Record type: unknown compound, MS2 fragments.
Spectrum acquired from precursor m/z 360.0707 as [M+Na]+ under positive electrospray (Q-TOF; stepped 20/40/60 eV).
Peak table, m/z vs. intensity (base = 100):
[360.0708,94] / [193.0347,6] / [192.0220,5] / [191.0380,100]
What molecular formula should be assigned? C16H19NO3S2. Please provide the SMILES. CCOc1ccc(S(=O)CC(=O)NCc2ccc(C)s2)cc1.
